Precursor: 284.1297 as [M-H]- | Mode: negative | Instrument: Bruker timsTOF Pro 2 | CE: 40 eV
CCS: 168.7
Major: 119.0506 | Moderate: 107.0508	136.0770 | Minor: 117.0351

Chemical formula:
C17H19NO3
Exercise: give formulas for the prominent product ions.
136.0770 C8H10NO-, 119.0506 C8H7O-, 107.0508 C7H7O-
Structural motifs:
amide, phenol, methoxy, benzene ring
Structure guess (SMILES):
COC(C(=O)NCCc1ccccc1O)c1ccccc1
